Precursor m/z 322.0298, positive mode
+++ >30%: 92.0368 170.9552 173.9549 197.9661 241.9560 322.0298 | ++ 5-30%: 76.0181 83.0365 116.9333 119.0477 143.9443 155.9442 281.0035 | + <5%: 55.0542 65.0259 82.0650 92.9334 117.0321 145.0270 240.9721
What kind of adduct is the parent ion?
[M+H]+
Mass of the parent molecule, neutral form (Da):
321.0225
Formula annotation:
C12H12BrN5O
Can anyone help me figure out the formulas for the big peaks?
281.0035 C10H10BrN4O+; 240.9721 C7H6BrN4O+; 197.9661 C6H5BrN3+; 145.0270 C7H3N3O+; 119.0477 C6H5N3+; 92.0368 C5H4N2+; 83.0365 C4H5NO+; 82.0650 C5H8N+
Structure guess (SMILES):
CCC(CC#N)NC(=O)c1nnc2ccc(Br)cn12
Instrument:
Orbitrap ID-X, MSn scans merged into one pseudo-MS2
Collision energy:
NCE 20/40/45/60 merged
